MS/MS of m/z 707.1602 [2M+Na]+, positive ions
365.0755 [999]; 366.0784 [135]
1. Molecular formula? C15H16F2N2O3S
2. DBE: 8
3. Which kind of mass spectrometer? Bruker timsTOF Pro 2
4. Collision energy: 60 eV
5. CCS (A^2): 246.7
